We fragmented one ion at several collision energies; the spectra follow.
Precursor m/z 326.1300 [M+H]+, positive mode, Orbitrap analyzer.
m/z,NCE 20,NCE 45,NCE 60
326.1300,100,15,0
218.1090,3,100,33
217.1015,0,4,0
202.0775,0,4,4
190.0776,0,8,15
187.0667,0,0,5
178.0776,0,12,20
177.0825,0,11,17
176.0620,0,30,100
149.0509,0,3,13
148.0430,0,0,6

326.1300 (C18H17FN3O2+) dominates at low energy and 176.0620 (C9H7FN3+) at high energy.
1. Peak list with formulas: 218.1090 C12H13FN3+; 190.0776 C10H9FN3+; 178.0776 C9H9FN3+; 176.0620 C9H7FN3+; 149.0509 C8H6FN2+
2. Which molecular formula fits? C18H16FN3O2
3. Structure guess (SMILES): CN(CC1COc2ccccc2O1)c1ncnc2ccc(F)cc12
